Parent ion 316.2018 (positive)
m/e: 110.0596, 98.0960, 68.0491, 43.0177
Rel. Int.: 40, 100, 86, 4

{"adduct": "[M+H]+", "candidate_formulas": "C18H25N3O2 (-0.5 ppm), C13H26ClN7 (+2.2 ppm), C11H25N9S (-2.7 ppm), C13H25F4N3O (+3.6 ppm); 11 CHNOPSFCl formulas within 5 ppm", "formula": "C18H25N3O2", "fragments": "110.0596 C6H8NO+, 98.0960 C6H12N+, 68.0491 C4H6N+, 43.0177 C2H3O+", "groups": "tertiary amine, pyridine, piperidine", "smiles": "Cc1cccnc1OCC1CCN(Cc2c(C)noc2C)CC1", "instrument": "Orbitrap ID-X", "collision_energy": "NCE 60%"}
